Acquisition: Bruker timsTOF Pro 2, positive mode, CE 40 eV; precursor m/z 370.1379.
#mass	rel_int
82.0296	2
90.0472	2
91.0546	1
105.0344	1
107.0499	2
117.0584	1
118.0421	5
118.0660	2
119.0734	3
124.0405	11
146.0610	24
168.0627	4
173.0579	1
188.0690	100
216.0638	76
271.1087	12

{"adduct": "[M+H]+", "neutral_mass": "369.1300", "precursor_ion": "C17H19F3N3O3+", "fragments": "271.1087 C15H15N2O3+, 216.0638 C10H9F3NO+, 188.0690 C9H9F3N+", "formula": "C17H18F3N3O3", "rdbe": "9", "groups": "amide, benzene ring, trifluoromethyl", "smiles": "Cc1noc(C)c1C(=O)N(C)Cc1ccc(C(=O)NCC(F)(F)F)cc1", "name": "N,3,5-trimethyl-N-({4-[(2,2,2-trifluoroethyl)carbamoyl]phenyl}methyl)-1,2-oxazole-4-carboxamide"}
